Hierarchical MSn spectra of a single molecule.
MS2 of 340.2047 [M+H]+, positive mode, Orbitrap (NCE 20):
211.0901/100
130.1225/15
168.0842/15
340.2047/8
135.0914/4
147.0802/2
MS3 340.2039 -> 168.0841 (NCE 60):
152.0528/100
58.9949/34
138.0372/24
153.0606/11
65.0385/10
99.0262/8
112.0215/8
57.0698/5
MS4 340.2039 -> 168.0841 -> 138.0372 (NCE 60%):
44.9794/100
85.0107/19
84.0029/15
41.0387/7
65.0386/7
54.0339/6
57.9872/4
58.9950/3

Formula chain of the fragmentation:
C17H30N3O2S+ -(C8H16N2O2)-> C9H14NS+ -(C2H6)-> C7H8NS+
- Based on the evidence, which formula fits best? C17H29N3O2S
- Report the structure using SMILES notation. CC(NC(=O)N(C)CC1CCOCC1)c1nc(C(C)(C)C)cs1
